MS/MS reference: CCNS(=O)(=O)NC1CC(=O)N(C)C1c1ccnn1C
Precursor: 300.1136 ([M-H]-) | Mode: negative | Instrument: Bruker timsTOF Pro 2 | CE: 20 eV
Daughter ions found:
MAJOR (above 30% of base peak): 123.023 [C2H7N2O2S-]
MODERATE (5-30%): 94.992 [H3N2O2S-]; 176.083 [C9H10N3O-]; 300.115 [C11H18N5O3S-]
CCS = 166.1
